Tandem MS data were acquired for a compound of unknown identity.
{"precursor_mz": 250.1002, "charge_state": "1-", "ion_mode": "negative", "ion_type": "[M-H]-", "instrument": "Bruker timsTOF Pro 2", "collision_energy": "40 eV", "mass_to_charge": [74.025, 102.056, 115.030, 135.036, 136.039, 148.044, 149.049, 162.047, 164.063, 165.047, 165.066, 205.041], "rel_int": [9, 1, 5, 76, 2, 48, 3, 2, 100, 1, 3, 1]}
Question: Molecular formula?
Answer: C12H14FN3O2
Question: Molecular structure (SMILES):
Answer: CCOCC(=O)NCc1nc2cc(F)ccc2[nH]1
